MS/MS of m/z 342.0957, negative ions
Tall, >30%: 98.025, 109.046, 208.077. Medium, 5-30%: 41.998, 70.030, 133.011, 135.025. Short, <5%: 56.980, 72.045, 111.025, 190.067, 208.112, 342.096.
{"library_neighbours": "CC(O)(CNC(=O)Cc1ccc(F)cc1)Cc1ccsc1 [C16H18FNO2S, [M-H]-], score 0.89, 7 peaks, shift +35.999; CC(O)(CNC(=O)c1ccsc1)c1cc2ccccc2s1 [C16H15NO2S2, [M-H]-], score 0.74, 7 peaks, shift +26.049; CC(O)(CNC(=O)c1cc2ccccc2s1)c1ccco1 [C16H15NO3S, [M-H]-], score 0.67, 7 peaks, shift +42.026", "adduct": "[M-H]-", "candidate_formulas": "C12H22ClNO8 (-1.2 ppm), C8H18ClF4N5O3 (-1.3 ppm), C17H17F4NS (+3.5 ppm), C19H18FNO2S (-3.6 ppm), C15H14FN7S (+4.2 ppm); 39 CHNOPSFCl formulas within 5 ppm", "formula": "C19H18FNO2S", "precursor_ion": "C19H17FNO2S-", "fragments": "208.077 C11H11FNO2-, 109.046 C7H6F-, 98.025 C4H4NO2-", "smiles": "CC(O)(CNC(=O)Cc1ccc(F)cc1)c1cc2ccccc2s1", "instrument": "Orbitrap ID-X, MSn scans merged into one pseudo-MS2", "collision_energy": "merged NCE 15/20/40/60"}
